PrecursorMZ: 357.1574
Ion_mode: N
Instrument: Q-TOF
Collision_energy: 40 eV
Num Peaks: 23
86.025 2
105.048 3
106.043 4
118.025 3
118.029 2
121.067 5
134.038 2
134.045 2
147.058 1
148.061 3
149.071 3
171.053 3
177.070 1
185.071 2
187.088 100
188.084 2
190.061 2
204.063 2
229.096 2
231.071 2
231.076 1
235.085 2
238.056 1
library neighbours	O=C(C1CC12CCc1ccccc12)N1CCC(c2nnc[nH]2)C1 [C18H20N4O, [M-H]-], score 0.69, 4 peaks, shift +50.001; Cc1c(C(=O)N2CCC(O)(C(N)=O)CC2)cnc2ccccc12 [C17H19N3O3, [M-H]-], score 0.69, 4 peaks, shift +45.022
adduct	[M-H]-
neutral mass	358.1641
formula	C18H22N4O4
name	2-(4-{1-[(4-methoxyphenyl)methyl]-1H-pyrazole-4-carbonyl}morpholin-2-yl)acetamide
smiles	O1CCN(C(=O)c2cnn(Cc3ccc(OC)cc3)c2)CC1CC(N)=O
